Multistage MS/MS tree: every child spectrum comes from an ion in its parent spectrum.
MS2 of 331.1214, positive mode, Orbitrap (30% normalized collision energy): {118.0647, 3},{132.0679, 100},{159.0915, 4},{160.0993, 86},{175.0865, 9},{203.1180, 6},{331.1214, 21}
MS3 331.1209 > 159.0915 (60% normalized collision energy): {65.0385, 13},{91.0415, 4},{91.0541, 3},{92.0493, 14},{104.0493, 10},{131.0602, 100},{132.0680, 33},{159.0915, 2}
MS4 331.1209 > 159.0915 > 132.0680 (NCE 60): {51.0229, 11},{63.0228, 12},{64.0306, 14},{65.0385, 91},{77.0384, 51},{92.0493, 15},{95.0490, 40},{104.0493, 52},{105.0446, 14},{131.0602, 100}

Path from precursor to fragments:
C18H20ClN2O2+ -(C8H9ClO2)-> C10H11N2+ -(C2H3)-> C8H8N2+
What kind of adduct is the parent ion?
[M+H]+
Q: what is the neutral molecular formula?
C18H19ClN2O2
Candidate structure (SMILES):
CCOCCn1c(COc2ccc(Cl)cc2)nc2ccccc21
